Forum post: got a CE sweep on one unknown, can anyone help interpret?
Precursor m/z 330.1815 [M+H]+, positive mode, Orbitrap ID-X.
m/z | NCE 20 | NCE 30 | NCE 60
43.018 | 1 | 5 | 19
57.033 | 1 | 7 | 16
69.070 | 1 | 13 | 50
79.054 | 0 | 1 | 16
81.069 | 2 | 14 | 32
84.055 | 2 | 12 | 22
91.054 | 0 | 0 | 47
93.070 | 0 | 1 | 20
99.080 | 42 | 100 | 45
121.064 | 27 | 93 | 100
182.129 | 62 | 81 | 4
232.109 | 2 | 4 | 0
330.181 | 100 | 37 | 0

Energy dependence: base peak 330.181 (C18H24N3O3+) at low CE -> 121.064 (C8H9O+) at high CE.
Fragments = 182.129 C9H16N3O+, 121.064 C8H9O+, 99.080 C6H11O+, 93.070 C7H9+, 91.054 C7H7+, 84.055 C3H6N3+, 81.069 C6H9+, 79.054 C6H7+
Formula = C18H23N3O3
Smiles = COc1ccccc1CC(=O)Nc1cnn(CC2CCOCC2)c1
